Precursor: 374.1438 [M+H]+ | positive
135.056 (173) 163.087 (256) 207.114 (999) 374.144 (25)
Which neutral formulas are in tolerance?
C10H24N5O8P (+0.7 ppm), C15H18F3N5O3 (+0.9 ppm), C18H17F2N5O2 (+4.0 ppm); 86 CHNOPSFCl formulas within 10 ppm
Suggest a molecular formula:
C15H18F3N5O3
What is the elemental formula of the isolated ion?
C15H19F3N5O3+
Structure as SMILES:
CCn1nc(C(=O)NCc2nc(C(F)(F)F)no2)c2c1C(C)OC(C)C2
Instrument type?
Bruker timsTOF Pro 2
Energy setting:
stepped 20/40/60 eV
CCS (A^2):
185.5
